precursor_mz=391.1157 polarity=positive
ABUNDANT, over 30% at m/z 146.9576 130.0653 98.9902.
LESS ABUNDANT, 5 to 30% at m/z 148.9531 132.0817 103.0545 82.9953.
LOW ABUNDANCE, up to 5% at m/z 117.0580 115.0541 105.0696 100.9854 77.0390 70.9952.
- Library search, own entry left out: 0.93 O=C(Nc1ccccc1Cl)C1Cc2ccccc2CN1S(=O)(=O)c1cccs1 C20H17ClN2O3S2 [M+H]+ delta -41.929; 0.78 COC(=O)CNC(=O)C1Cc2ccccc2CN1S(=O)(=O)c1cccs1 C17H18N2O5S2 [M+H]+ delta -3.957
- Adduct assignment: [M+H]+
- Identify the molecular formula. C19H22N2O3S2
- Groups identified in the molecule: amide, sulfonamide, benzene ring, thiophene
- SMILES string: O=C(NCC1CCC1)C1Cc2ccccc2CN1S(=O)(=O)c1cccs1
- Instrument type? Bruker timsTOF Pro 2
- Energy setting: 60 eV
- CCS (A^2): 185.4
